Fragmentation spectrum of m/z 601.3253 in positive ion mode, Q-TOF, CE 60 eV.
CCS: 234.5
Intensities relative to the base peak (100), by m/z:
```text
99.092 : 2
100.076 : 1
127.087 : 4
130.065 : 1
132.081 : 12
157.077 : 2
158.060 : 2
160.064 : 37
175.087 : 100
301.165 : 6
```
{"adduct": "[2M+H]+", "neutral_mass": "300.1586", "precursor_ion": "C32H41N8O4+", "fragments": "301.165 C16H21N4O2+; 175.087 C10H11N2O+; 132.081 C9H10N+; 127.087 C6H11N2O+", "formula": "C16H20N4O2", "rdbe": "9", "groups": "lactam; aniline nitrogen; benzene ring", "smiles": "CCCCc1noc(CNc2cccc3c2CCNC3=O)n1"}
